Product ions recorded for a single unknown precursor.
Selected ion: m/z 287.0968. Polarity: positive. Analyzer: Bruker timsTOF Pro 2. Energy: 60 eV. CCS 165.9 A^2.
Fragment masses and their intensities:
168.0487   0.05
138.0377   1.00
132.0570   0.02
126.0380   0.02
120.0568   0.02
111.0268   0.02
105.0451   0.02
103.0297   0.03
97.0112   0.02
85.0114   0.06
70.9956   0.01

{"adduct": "[M+H]+", "formula": "C14H14N4OS", "smiles": "N#Cc1cccnc1NCCc1nc2c(s1)COCC2", "name": "2-[(2-{4H,6H,7H-pyrano[4,3-d][1,3]thiazol-2-yl}ethyl)amino]pyridine-3-carbonitrile"}
